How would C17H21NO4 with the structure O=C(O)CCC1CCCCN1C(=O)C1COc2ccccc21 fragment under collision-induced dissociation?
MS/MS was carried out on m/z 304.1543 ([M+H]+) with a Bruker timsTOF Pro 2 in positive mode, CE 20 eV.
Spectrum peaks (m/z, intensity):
119.050 14 (C8H7O+); 140.108 100 (C8H14NO+); 158.118 15 (C8H16NO2+); 286.144 3 (C17H20NO3+); 304.155 29 (C17H22NO4+)
